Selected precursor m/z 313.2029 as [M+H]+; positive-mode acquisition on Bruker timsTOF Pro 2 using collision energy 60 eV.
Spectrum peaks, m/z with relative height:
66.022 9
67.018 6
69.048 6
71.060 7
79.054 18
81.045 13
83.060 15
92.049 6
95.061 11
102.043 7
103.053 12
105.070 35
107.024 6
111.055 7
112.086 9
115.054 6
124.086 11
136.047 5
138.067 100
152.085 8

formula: C18H24N4O
smiles: Cc1cnccc1C(C)NCc1cccnc1N1CCOCC1
